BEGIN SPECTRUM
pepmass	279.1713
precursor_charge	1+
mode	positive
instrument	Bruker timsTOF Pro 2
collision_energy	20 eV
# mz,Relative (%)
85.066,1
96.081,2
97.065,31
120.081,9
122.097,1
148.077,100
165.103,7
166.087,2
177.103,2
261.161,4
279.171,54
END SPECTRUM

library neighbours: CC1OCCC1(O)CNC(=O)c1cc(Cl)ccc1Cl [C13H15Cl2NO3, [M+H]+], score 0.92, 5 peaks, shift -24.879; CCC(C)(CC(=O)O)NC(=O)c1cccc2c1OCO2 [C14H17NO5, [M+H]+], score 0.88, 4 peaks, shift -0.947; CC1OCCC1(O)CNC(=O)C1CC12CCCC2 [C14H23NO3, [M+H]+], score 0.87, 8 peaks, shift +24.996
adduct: [M+H]+
formula: C15H22N2O3
precursor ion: C15H23N2O3+
fragments: 261.161 C15H21N2O2+, 165.103 C9H13N2O+, 148.077 C9H10NO+, 120.081 C8H10N+, 97.065 C6H9O+
neutral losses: H2O (water) to 261.161
smiles: C1(O)(CNC(=O)c2cccc(N(C)C)c2)CCOC1C
